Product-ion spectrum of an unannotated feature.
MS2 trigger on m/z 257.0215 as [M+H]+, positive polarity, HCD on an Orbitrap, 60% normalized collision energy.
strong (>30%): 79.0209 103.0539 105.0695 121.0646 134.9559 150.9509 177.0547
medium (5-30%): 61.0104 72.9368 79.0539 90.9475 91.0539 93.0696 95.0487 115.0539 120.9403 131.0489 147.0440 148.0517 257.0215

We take [M+H]+, so the intact neutral weighs 257.0215 - 1.0073 = 256.0142 Da.
Formula: C10H9O6P, +2.1 ppm, RDBE 7 (one of 20 candidates at 5 ppm).
Fragment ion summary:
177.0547 C10H9O3+, loss of metaphosphoric acid (HO3P)
148.0517 C9H8O2+, loss of CH2O4P
147.0440 C9H7O2+, loss of CH3O4P
115.0539 C9H7+, loss of CH3O6P
103.0539 C8H7+, loss of C2H3O6P
Cleaved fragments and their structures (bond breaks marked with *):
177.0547 *Oc1ccc2c(C)cc(=O)oc2c1
147.0440 *c1ccc2c(*)cc(=O)oc2c1
Here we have 4-Methylumbelliferyl phosphate, C10H9O6P, whose SMILES is Cc1cc(=O)oc2cc(OP(=O)(O)O)ccc12.
